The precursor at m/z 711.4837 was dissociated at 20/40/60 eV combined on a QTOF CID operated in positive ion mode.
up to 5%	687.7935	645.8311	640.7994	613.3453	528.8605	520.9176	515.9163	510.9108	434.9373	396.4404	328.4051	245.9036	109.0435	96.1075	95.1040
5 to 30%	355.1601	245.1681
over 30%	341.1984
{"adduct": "[2M+H]+", "neutral_mass": "355.2372", "formula": "C20H29N5O", "smiles": "CC(C)c1nncn1CCNC(=O)C1CCCCN1Cc1ccccc1", "name": "1-benzyl-N-{2-[3-(propan-2-yl)-4H-1,2,4-triazol-4-yl]ethyl}piperidine-2-carboxamide"}
